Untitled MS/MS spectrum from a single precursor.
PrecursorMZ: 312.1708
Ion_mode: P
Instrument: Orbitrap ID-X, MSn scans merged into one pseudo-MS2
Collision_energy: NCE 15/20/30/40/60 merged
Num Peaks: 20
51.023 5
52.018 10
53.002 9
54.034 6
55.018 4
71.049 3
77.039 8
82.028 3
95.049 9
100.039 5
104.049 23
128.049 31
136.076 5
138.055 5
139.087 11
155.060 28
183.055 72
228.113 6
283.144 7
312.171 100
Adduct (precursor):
[M+H]+
Theoretical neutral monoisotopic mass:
311.1634
Which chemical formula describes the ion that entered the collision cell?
C18H22N3O2+
Product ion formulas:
183.055 C11H7N2O+; 155.060 C10H7N2+; 52.018 C3H2N+
What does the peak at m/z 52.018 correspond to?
C3H2N+
Precursor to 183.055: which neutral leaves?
C7H15NO
Key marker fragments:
77.039 = phenyl
What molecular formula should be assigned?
C18H21N3O2
Equivalents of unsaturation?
10
Groups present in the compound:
amide, benzene ring, pyrimidine
Annotation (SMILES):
CCN(CC1CCCO1)C(=O)c1cnc(-c2ccccc2)nc1
